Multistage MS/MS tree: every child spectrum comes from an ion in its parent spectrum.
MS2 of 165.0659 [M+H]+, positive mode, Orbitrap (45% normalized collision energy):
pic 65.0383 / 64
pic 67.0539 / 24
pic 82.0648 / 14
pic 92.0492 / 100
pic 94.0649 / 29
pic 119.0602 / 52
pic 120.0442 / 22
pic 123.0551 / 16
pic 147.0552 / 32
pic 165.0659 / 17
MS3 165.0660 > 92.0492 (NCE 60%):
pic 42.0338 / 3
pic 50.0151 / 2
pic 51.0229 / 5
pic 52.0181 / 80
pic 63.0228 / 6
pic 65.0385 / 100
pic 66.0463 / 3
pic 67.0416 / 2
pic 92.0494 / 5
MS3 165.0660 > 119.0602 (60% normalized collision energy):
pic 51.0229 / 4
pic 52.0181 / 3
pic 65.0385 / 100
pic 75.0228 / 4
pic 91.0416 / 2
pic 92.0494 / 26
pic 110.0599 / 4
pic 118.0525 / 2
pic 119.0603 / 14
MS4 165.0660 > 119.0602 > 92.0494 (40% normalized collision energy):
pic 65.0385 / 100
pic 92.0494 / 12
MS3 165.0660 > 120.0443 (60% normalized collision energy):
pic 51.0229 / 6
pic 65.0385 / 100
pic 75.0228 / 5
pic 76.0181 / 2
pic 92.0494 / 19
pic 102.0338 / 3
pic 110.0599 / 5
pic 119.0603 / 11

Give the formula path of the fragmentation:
C8H9N2O2+ -(CH2O2)-> C7H7N2+ -(CHN)-> C6H6N+
C8H9N2O2+ -(CH3NO)-> C7H6NO+
{"formula": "C8H8N2O2", "smiles": "O=C(O)c1cncnc1C1CC1", "name": "4-cyclopropylpyrimidine-5-carboxylic acid"}
